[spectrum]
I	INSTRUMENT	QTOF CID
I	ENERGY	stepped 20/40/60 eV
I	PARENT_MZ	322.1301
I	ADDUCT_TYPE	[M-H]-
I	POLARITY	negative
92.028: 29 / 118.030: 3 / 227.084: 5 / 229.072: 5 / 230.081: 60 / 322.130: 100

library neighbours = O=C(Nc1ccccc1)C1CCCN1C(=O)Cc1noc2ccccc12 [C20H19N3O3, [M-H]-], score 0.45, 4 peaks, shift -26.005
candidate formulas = C17H17N5O2 (-2.6 ppm), C14H18FN5O3 (-6.2 ppm), C7H20F3N7O2S (+7.0 ppm), C12H22F5NOS (+9.7 ppm), C12H17N7O4 (+9.8 ppm); 35 CHNOPSFCl formulas within 10 ppm
formula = C17H17N5O2
smiles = c1cncc(COc2cccc(C(=O)Nc3nc(C)n(C)n3)c2)c1
